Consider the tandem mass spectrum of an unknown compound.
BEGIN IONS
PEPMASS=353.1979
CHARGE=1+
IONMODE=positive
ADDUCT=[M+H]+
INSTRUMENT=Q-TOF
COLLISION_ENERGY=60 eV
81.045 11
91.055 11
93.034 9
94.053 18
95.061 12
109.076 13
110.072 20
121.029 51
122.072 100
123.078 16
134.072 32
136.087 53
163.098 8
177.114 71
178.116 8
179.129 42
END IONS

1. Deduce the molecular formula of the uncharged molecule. C20H24N4O2
2. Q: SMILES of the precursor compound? Cc1nccc(N2CCN(C(=O)c3ccccc3OCC3CC3)CC2)n1
